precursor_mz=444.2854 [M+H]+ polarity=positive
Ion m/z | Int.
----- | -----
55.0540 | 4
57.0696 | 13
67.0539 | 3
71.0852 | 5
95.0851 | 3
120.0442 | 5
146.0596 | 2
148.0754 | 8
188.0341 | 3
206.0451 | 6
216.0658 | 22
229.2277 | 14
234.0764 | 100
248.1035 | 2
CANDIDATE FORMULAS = C25H37N3O4 (-0.6 ppm), C19H38N7O3P (+1.7 ppm), C18H37N9O2S (-2.2 ppm), C19H43Cl2N5O2 (-2.8 ppm); 34 CHNOPSFCl formulas within 5 ppm
FORMULA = C25H37N3O4
DIAGNOSTIC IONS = 57.0696 = butyl cation
CLASS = Organoheterocyclic compounds > Quinolines and derivatives > Quinoline carboxamides
GROUPS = amide, benzene ring, pyridine, long alkyl chain
SMILES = CCCCCCCCCCCCC(=O)NNC(=O)c1c(O)c2ccccc2n(CC)c1=O
INSTRUMENT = Orbitrap ID-X
COLLISION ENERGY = NCE 60%
